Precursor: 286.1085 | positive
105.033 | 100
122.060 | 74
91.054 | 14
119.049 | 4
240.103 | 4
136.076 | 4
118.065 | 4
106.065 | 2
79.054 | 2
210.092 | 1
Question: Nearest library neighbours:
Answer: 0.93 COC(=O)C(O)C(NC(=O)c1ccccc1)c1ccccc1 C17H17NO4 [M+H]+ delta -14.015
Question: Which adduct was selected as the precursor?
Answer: [M+H]+
Question: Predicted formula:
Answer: C16H15NO4
Question: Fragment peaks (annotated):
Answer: 122.060 C7H8NO+; 105.033 C7H5O+; 91.054 C7H7+
Question: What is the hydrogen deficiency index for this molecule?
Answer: 10
Question: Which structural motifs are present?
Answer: carboxylic acid, amide, alcohol, benzene ring
Question: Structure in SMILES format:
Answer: O=C(NC(c1ccccc1)C(O)C(=O)O)c1ccccc1
Question: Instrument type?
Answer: Orbitrap ID-X
Question: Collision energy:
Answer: NCE 20%
